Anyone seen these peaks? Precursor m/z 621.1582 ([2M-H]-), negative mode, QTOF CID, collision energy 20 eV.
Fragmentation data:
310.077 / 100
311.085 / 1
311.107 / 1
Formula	C14H17NO5S
